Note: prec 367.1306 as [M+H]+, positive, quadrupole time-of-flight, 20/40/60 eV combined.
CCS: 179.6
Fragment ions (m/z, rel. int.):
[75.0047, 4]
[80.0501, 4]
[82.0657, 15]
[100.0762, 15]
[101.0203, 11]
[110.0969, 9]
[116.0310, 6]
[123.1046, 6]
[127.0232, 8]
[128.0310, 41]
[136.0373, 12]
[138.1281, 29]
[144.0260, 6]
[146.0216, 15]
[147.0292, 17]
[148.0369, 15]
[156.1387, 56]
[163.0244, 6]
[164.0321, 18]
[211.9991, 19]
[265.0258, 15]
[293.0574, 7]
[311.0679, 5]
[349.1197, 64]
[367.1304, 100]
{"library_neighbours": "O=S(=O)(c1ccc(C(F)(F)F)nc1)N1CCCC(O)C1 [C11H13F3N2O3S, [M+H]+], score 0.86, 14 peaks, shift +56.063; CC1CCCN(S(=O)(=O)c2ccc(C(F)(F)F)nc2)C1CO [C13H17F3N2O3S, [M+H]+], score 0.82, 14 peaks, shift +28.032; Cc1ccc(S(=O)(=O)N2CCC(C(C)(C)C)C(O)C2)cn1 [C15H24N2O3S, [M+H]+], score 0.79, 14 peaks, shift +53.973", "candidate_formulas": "C15H21F3N2O3S (+2.3 ppm), C12H22N4O7S (+6.6 ppm), C17H20ClFN4O2 (-7.0 ppm); 115 CHNOPSFCl formulas within 10 ppm", "formula": "C15H21F3N2O3S", "precursor_ion": "C15H22F3N2O3S+", "fragments": "349.1197 C15H20F3N2O2S+; 211.9991 C6H5F3NO2S+; 156.1387 C9H18NO+; 148.0369 C6H5F3N+; 138.1281 C9H16N+; 128.0310 C6H4F2N+; 100.0762 C5H10NO+; 82.0657 C5H8N+", "groups": "alcohol; sulfonamide; pyridine; piperidine; trifluoromethyl", "smiles": "CC(C)(C)C1CCN(S(=O)(=O)c2ccc(C(F)(F)F)nc2)CC1O"}
